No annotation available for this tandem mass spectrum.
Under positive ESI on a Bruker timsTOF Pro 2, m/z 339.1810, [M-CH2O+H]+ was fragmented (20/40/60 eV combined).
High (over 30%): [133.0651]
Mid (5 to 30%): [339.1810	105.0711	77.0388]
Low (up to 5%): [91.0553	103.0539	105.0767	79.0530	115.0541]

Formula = C20H24N4O3
Smiles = COC1CC(c2nc(C3CC3)n[nH]2)N(C(=O)C2OCCc3ccccc32)C1
